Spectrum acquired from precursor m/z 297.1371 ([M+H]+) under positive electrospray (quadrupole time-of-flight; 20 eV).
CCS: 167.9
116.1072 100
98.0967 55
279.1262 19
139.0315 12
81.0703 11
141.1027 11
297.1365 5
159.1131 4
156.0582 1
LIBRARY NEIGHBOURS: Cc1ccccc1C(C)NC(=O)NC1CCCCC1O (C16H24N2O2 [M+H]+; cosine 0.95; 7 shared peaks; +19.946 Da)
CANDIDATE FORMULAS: C10H18F2N4O4 (+0.7 ppm), C12H24O6S (+1.6 ppm), C12H22ClFN2O3 (-1.6 ppm), C15H21ClN2O2 (+2.3 ppm), C10H21FN4O3S (-6.8 ppm); 29 CHNOPSFCl formulas within 10 ppm
FORMULA: C15H21ClN2O2
PRECURSOR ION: C15H22ClN2O2+
GROUPS: alcohol, urea, benzene ring, aryl chloride
SMILES: c1cccc(Cl)c1C(C)NC(=O)NCC1CCCC1O
